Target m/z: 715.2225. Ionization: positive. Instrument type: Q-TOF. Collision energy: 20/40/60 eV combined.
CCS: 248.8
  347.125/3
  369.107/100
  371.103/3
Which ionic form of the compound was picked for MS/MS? [2M+Na]+
Deduce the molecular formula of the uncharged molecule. C15H20F2N2O3S
